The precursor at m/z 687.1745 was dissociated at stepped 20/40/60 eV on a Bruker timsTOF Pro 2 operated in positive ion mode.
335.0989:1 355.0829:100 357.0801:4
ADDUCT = [2M+Na]+
NEUTRAL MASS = 332.0928
FORMULA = C17H17ClN2O3
